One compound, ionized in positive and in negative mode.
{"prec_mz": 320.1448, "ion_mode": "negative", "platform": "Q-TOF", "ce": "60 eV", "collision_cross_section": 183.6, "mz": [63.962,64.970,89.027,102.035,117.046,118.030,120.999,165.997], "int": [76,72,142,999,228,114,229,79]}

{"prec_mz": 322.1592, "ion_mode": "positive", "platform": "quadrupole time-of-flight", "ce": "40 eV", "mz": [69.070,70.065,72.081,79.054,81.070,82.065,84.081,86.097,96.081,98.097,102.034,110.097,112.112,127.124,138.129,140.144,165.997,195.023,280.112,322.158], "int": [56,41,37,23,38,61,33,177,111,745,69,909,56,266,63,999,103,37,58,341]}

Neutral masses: 321.1521 from 320.1448 as [M-H]-, 321.1519 from 322.1592 as [M+H]+.
Q: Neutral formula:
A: C16H23N3O2S
Q: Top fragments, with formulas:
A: from the [M-H]- precursor, 165.997 C7H4NO2S-; 120.999 C6H3NS-; 102.035 C7H4N-; 64.970 HO2S-; 63.962 O2S-
Q: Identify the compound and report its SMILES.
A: c1ccc(C#N)cc1S(=O)(=O)NCC1CCN(CCC)CC1
Q: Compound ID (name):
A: 3-cyano-N-[(1-propylpiperidin-4-yl)methyl]benzene-1-sulfonamide
